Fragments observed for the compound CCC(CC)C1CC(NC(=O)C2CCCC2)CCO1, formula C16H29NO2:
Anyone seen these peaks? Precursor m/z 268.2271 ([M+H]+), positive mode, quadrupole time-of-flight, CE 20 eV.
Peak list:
# mz | Relative | annotation
268.2274 | 1000 | C16H30NO2+
172.1702 | 419 | C10H22NO+
114.0917 | 179 | C6H12NO+
137.1331 | 169 | C10H17+
95.0858 | 155 | C7H11+
74.0604 | 109 | C3H8NO+
81.0700 | 98 | C6H9+
250.2169 | 92 | C16H28NO+
69.0702 | 64 | C5H9+
170.1177 | 50 | C9H16NO2+
97.0652 | 47 | C6H9O+
154.1594 | 42 | C10H20N+
155.1432 | 29 | C10H19O+
71.0493 | 25 | C4H7O+
